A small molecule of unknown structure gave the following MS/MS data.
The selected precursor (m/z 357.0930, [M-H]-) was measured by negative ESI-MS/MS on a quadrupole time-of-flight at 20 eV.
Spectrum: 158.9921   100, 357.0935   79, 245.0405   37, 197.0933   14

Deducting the [M-H]- adduct from the precursor gives 357.0930 + 1.0073 = 358.1003 Da.
formula_candidates=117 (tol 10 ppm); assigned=C15H19FN2O5S; error=+1.1 ppm; rdbe=7
With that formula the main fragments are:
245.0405 C9H10FN2O3S-, loss of C6H8O2
197.0933 C9H13N2O3-, loss of C6H5FO2S
158.9921 C6H4FO2S-, loss of C9H14N2O3
Assign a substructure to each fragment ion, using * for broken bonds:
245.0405 *NC(=O)C(C)NS(=O)(=O)c1ccc(F)cc1
197.0933 *NC(C)C(=O)NC1(CC(=O)O)CCC1
158.9921 *S(=O)(=O)c1ccc(F)cc1
Result: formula C15H19FN2O5S, SMILES C(C(=O)O)C1(NC(=O)C(C)NS(=O)(=O)c2ccc(F)cc2)CCC1
